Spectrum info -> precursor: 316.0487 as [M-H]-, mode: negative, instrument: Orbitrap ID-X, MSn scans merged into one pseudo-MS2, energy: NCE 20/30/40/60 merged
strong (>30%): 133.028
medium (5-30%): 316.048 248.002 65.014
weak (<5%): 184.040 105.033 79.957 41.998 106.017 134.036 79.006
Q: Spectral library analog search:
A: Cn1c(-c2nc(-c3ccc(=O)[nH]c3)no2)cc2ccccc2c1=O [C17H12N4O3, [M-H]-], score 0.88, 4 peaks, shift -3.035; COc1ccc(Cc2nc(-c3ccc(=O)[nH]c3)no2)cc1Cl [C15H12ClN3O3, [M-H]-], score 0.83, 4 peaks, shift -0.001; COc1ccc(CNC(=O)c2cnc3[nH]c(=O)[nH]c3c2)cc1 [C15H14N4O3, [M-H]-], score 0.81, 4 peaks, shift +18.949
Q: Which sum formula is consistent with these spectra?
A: C15H12ClN3O3
Q: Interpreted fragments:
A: 133.028 C6H3N3O-, 65.014 C3HN2-
Q: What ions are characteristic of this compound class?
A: 41.998 = cyanate
Q: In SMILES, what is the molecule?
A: CC(Oc1cccc(Cl)c1)c1nc(-c2ccc(=O)[nH]c2)no1
